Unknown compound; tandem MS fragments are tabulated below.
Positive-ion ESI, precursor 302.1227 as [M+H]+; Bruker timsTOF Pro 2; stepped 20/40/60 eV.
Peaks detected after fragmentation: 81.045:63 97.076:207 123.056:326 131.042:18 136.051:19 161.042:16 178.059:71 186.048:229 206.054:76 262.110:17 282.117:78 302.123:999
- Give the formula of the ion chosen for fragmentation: C12H15F3N5O+
- Note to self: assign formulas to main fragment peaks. 186.048 C7H6F2N3O+, 123.056 C6H7N2O+, 97.076 C5H9N2+
- Anyone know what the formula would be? C12H14F3N5O
- Total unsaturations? 7
- Structure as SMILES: c1(C)cc(C(=O)Nc2c(C)c(C(F)(F)F)nn2C)n(C)n1
